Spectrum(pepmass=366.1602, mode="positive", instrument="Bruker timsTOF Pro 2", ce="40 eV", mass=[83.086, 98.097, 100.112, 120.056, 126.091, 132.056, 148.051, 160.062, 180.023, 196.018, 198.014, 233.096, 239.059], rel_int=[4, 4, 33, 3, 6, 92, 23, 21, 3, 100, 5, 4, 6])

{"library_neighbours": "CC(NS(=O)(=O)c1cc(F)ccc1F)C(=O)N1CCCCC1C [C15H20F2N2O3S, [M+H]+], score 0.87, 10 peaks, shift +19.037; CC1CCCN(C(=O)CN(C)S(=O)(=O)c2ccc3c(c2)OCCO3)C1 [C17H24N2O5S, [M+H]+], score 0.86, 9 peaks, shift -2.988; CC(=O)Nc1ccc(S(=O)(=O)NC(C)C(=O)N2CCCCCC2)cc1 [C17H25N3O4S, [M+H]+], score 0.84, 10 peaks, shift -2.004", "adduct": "[M+H]+", "formula": "C16H23N5O3S", "fragments": "239.059 C9H11N4O2S+; 233.096 C9H17N2O3S+; 132.056 C7H6N3+; 126.091 C7H12NO+; 120.056 C6H6N3+; 100.112 C6H14N+; 98.097 C6H12N+; 83.086 C6H11+", "rdbe": "8", "smiles": "CC(NS(=O)(=O)c1cnc2c(cnn2C)c1)C(=O)N1CCCCC1C"}
